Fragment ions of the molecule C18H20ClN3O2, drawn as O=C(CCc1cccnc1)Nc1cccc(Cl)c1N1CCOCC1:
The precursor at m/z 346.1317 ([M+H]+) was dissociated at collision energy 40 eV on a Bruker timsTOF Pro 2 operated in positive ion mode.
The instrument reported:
#mz  I
106.0658  100
213.0796  12
134.0609  9
92.0501  8
78.0340  5
169.0532  5
166.0301  3
211.0637  3
141.0217  3
79.0545  3
77.0391  2
Ion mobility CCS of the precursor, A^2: 176.1
